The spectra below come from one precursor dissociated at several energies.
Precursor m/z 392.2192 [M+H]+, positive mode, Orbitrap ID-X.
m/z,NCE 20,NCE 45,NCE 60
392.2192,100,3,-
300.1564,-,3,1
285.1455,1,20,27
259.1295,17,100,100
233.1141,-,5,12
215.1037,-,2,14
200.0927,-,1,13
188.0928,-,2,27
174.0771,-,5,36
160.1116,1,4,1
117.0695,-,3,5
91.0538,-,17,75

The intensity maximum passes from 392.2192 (C21H26N7O+) at low energy to 259.1295 (C12H15N6O+) at high energy.
1. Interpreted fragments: 285.1455 C14H17N6O+; 259.1295 C12H15N6O+; 233.1141 C10H13N6O+; 215.1037 C10H11N6+; 200.0927 C10H10N5+; 188.0928 C9H10N5+; 174.0771 C8H8N5+; 91.0538 C7H7+
2. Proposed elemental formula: C21H25N7O
3. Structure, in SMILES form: c1ccc(CN2CCN(c3nc(N4CCOCC4)c4nccnc4n3)CC2)cc1
4. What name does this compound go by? 2-(4-benzylpiperazin-1-yl)-4-(morpholin-4-yl)pteridine
